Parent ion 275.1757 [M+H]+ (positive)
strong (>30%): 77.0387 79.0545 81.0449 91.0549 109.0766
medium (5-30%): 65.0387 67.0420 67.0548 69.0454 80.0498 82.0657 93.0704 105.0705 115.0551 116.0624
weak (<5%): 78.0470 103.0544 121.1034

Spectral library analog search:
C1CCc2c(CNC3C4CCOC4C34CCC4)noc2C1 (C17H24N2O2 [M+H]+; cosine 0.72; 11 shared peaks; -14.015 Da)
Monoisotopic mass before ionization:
274.1681
Formula:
C16H22N2O2
Inferred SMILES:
O=C(O)C1(n2cc(C3CC3)cn2)CCCC2(CCC2)C1
MS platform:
Bruker timsTOF Pro 2
Which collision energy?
60 eV
CCS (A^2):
165.4
